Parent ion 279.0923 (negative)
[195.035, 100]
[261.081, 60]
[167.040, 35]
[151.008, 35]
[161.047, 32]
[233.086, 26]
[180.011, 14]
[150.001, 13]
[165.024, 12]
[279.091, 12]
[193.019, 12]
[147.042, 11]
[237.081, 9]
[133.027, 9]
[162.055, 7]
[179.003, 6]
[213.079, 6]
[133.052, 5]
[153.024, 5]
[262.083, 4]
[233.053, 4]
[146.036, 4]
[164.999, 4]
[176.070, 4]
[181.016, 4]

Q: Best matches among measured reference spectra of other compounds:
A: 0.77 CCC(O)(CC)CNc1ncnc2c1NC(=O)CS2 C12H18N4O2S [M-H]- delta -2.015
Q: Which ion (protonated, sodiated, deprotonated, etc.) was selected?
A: [M-H]-
Q: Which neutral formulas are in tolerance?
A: C12H22ClO3P (+0.2 ppm), C12H16N4O2S (+0.6 ppm), C20H12N2 (-1.7 ppm), C9H17FN4O3S (-3.4 ppm), C7H17ClN8S (+3.7 ppm); 29 CHNOPSFCl formulas within 10 ppm
Q: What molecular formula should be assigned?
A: C12H16N4O2S
Q: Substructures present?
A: lactam; alcohol; thioether; piperidine; pyrimidine
Q: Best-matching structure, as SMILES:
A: C1(C)(O)CCCN(c2ncnc3c2NC(=O)CS3)C1
Q: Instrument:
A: Bruker timsTOF Pro 2
Q: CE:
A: 40 eV
Q: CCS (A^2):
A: 160.5
